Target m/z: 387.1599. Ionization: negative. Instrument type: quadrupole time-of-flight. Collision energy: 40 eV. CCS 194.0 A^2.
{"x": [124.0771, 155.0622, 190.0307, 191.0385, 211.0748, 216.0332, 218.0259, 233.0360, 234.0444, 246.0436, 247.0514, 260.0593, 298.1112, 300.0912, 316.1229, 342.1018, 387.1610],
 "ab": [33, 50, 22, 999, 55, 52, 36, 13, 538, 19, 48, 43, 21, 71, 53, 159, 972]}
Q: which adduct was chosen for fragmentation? [M-H]-. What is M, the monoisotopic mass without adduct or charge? 388.1666. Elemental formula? C20H25ClN4O2. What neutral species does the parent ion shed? C2H7N (dimethylamine or ethylamine) to 342.1018. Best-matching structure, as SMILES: c1(-c2nc(C(=O)N3CCCCC3CC(=O)NCC)c(C)[nH]2)cccc(Cl)c1. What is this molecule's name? 2-{1-[2-(3-chlorophenyl)-5-methyl-1H-imidazole-4-carbonyl]piperidin-2-yl}-N-ethylacetamide.
